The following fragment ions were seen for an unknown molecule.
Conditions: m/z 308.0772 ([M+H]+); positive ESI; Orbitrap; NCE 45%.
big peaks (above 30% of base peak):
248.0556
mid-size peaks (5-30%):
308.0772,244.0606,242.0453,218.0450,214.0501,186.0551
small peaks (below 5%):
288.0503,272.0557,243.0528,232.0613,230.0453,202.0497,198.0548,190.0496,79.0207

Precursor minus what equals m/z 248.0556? C2H4O2. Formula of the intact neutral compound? C14H13NO7. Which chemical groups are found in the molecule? lactam; phenol; alcohol; benzene ring. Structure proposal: O=C1NC2C(=CC(O)C(O)C2O)c2cc3c(c(O)c21)OCO3. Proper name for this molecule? Narciclasine. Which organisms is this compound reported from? Hymenocallis littoralis, Lycoris sanguinea, among others.
